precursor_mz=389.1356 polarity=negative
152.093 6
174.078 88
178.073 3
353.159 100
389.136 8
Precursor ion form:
[M+Cl]-
Chemical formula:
C15H18N10O
What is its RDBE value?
12
What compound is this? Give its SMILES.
Cc1nnnn1-c1cccc(NC(=O)NC2CCc3nnnn3CC2)c1
Which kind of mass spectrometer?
Orbitrap ID-X
Which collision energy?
20% (normalized)
